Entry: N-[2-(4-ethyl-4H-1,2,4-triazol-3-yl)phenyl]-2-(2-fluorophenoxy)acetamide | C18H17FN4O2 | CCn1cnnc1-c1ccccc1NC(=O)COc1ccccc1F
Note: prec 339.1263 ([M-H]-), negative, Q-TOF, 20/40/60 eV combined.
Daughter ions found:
strong (>30%): 111.026 339.127
medium (5-30%): 91.020 235.099 291.125
weak (<5%): 159.068 188.082 281.121 319.122
Collision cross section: 175.2
